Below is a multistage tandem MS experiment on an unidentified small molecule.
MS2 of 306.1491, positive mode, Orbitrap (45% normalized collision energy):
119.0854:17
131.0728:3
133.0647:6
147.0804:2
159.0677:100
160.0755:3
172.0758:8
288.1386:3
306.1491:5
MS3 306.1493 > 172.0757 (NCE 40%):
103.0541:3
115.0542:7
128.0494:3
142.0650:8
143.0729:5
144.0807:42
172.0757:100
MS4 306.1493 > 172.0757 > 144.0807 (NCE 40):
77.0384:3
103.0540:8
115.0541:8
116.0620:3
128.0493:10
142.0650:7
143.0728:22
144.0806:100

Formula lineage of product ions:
C20H20NO2+ -(C9H10O)-> C11H10NO+ -(CO)-> C10H10N+
Adduct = [M+H]+
Formula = C20H19NO2
Smiles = Cc1ccc2cccc(OCC(=O)c3ccc(C)c(C)c3)c2n1
